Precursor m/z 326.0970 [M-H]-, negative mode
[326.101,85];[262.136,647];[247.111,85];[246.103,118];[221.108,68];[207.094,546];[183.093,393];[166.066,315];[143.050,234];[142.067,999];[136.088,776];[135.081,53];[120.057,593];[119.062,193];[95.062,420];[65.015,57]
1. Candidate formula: C17H17N3O2S
2. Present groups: sulfonamide, benzene ring, pyrimidine
3. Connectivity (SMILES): c1(NS(=O)(=O)c2cccc3ccccc23)cc(CC)nc(C)n1
4. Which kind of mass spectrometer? Bruker timsTOF Pro 2
5. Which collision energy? 40 eV
6. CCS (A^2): 176.8
